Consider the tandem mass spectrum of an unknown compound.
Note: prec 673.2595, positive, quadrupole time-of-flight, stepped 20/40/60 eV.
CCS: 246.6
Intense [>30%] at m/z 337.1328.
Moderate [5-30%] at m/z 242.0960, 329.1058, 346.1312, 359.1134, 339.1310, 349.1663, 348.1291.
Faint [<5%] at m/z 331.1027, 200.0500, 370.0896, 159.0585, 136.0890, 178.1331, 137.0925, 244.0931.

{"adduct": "[2M+H]+", "neutral_mass": "336.1256", "precursor_ion": "C30H41N8O6S2+", "fragments": "337.1328 C15H21N4O3S+, 242.0960 C10H16N3O2S+", "formula": "C15H20N4O3S", "rdbe": "8", "groups": "sulfonamide, pyridine, pyrrolidine, imidazole", "smiles": "CC(C)n1cnc(S(=O)(=O)N2CCC(Oc3cccnc3)C2)c1"}
